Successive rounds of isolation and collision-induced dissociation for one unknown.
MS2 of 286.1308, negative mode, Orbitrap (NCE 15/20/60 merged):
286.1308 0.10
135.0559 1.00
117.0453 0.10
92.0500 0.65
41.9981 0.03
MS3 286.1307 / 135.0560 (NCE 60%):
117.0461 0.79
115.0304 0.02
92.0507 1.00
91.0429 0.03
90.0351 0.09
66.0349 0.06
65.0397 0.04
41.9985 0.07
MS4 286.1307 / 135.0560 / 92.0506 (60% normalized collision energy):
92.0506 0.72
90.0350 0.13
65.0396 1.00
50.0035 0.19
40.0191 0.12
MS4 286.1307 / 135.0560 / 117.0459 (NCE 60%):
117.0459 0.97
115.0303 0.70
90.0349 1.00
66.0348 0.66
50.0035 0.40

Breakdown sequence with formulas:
C14H16N5O2-, minus C7H9N3O gives C7H7N2O-, minus CHNO gives C6H6N-
C14H16N5O2-, minus C7H9N3O gives C7H7N2O-, minus H2O gives C7H5N2-
ADDUCT: [M-H]-
FORMULA: C14H17N5O2
SMILES: c1(C)cc(CNC(=O)Nc2ccc(C(N)=O)cc2)n(C)n1
